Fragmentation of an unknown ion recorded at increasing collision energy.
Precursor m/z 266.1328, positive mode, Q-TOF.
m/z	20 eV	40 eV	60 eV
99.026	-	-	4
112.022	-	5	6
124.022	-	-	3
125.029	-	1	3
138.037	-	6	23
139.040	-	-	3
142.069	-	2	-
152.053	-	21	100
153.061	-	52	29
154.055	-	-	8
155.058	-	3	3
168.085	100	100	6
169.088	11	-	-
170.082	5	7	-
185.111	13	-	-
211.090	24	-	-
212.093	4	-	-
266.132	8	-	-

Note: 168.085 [C9H14NS+] is the top peak at low CE, replaced by 152.053 [C8H10NS+] once the energy is high.
How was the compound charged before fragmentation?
[M+H]+
Major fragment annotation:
211.090 C10H15N2OS+; 185.111 C9H17N2S+; 168.085 C9H14NS+; 153.061 C8H11NS+; 152.053 C8H10NS+; 138.037 C7H8NS+
MolecularFormula:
C13H19N3OS
Identified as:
1-[1-(4-tert-butyl-1,3-thiazol-2-yl)ethyl]-3-(prop-2-yn-1-yl)urea
Annotated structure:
C#CCNC(=O)NC(C)c1nc(C(C)(C)C)cs1
